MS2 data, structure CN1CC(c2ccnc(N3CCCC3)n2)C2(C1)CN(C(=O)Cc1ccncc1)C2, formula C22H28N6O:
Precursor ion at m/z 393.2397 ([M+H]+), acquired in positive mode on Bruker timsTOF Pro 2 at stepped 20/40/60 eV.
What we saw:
ProductMz	Int. (%)	annotation
120.045	14	C7H6NO+
131.060	7	C8H7N2+
145.077	2	C9H9N2+
172.088	6	C10H10N3+
185.095	4
186.102	3	C11H12N3+
200.119	68	C12H14N3+
202.134	2	C12H16N3+
214.134	18	C13H16N3+
217.145	6	C12H17N4+
229.146	2	C13H17N4+
231.161	3	C13H19N4+
243.125	6	C13H15N4O+
257.141	5	C14H17N4O+
274.204	31	C15H24N5+
336.183	14	C19H22N5O+
350.197	5	C20H24N5O+
393.240	100	C22H29N6O+
CCS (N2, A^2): 195.9
